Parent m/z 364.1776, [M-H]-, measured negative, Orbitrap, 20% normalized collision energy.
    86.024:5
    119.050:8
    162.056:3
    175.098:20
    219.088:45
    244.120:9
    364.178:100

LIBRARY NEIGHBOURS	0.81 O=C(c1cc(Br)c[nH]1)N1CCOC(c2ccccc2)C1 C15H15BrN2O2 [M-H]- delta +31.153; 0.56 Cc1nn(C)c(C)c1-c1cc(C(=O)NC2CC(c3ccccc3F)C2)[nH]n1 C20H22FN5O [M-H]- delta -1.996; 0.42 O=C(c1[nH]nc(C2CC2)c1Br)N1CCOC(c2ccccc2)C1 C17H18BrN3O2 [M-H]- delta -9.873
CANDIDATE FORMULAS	C20H23N5O2 (-0.8 ppm), C12H27N7O4S (+1.0 ppm), C14H29Cl2N7 (-3.5 ppm); 20 CHNOPSFCl formulas within 5 ppm
FORMULA	C20H23N5O2
GROUPS	amide, benzene ring, morpholine, pyrazole
SMILES	c1(C2CN(C(=O)c3cc(-c4c(C)nn(C)c4C)n[nH]3)CCO2)ccccc1
